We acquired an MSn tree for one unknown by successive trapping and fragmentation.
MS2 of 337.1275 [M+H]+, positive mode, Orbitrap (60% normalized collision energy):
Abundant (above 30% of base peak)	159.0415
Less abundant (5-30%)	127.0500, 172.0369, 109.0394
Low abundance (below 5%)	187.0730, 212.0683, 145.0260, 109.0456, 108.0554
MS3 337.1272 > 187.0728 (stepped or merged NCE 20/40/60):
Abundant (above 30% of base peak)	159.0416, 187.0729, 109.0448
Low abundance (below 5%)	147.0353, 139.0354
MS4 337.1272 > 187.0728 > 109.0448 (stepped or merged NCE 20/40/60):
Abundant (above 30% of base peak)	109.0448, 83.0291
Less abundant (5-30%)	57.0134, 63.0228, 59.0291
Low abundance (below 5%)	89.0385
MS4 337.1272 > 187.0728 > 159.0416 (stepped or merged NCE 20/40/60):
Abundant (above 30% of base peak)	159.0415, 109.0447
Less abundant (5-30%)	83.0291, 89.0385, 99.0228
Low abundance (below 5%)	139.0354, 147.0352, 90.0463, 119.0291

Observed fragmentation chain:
C16H16F3N4O+ -(C6H6N4O)-> C10H10F3+ -(C3H4F2)-> C7H6F+
C16H16F3N4O+ -(C6H6N4O)-> C10H10F3+ -(C2H4)-> C8H6F3+
Which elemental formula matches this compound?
C16H15F3N4O
Candidate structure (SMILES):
Cc1cc(-c2nc(C(C)(C)c3cccc(C(F)(F)F)c3)no2)n[nH]1
